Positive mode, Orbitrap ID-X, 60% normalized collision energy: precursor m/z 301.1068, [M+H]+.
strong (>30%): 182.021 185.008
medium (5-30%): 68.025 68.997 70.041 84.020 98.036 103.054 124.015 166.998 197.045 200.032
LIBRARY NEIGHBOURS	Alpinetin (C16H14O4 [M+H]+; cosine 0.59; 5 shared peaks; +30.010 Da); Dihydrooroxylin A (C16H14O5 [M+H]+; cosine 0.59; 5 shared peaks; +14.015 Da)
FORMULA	C17H16O5
FRAGMENTS	197.045 C9H9O5+; 182.021 C8H6O5+; 103.054 C8H7+
RDBE	10
CLASS	Cinnamylphenols
SMILES	COc1cc(O)c(O)c(OC)c1C(=O)C=Cc1ccccc1
